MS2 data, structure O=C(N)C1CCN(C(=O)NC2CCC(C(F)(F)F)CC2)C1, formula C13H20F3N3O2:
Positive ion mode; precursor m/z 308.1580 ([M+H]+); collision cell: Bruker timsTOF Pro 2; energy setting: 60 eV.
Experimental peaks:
68.0497: 13
69.0337: 22
70.0656: 68
86.0601: 58
96.0445: 14
98.0604: 100
109.0449: 17
111.0607: 20
CCS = 169.1
